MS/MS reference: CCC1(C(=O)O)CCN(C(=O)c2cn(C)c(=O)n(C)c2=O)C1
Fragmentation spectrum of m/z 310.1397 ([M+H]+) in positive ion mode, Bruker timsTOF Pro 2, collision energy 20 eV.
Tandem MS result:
# tall [over 30%]
167.0460 [C7H7N2O3+], 264.1350 [C13H18N3O3+], 310.1405 [C14H20N3O5+]
# medium [5 to 30%]
98.0970 [C6H12N+], 126.0919 [C7H12NO+]
# short [up to 5%]
185.0564
CCS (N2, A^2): 169.5
